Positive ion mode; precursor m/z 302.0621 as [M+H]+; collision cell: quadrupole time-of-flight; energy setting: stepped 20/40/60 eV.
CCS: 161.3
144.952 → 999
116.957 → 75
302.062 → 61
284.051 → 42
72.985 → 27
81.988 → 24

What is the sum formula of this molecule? C13H16ClNO3S. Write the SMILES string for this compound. O=C(O)CCC1CCCN(C(=O)c2ccsc2Cl)C1.
